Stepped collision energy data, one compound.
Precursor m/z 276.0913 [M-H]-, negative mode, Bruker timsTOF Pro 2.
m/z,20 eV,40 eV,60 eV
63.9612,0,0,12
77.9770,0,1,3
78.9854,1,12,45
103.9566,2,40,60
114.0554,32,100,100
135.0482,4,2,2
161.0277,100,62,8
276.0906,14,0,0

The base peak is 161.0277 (C6H9O3S-) when the collision energy is low and 114.0554 (C5H8NO2-) when it is high.
1. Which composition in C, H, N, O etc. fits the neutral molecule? C11H19NO5S
2. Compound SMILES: CC(C)CS(=O)(=O)CC(=O)N1CCC(C(=O)O)C1
